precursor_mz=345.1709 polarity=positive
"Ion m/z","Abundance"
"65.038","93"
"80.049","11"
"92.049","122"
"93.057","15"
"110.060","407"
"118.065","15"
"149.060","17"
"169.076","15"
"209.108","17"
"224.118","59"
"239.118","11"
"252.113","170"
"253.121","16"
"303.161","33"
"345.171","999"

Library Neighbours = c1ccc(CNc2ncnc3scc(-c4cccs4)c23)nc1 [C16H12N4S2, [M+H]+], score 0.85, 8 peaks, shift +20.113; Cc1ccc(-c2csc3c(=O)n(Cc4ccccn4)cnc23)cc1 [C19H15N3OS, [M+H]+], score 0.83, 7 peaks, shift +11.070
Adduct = [M+H]+
Formula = C21H20N4O
Fragments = 252.113 C15H14N3O+; 224.118 C14H14N3+; 92.049 C6H6N+
Groups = lactam, benzene ring, pyridine, pyrimidine
Smiles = Cc1ccc(-c2nc(C)c3c(n2)N(Cc2ccccn2)C(=O)CC3)cc1
Instrument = Orbitrap ID-X
Collision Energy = NCE 20/60 merged
